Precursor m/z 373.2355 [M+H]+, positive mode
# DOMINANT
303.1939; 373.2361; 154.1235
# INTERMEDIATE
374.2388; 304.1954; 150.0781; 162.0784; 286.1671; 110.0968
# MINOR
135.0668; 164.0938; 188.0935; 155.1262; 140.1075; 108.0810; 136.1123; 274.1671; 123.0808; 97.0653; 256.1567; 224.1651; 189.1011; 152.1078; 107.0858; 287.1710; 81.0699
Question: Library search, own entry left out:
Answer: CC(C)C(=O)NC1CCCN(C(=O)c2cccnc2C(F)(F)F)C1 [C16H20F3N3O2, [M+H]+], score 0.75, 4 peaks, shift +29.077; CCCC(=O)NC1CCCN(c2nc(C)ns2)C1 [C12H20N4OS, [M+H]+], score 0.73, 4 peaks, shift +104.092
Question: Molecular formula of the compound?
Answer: C19H28N6O2
Question: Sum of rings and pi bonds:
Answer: 9
Question: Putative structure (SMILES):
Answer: CC(C)C(=O)N1CC(CNc2ncnc3c2cnn3C)C2(CCOCC2)C1
Question: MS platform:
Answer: Bruker timsTOF Pro 2
Question: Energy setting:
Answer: 40 eV
Question: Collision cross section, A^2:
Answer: 192.4
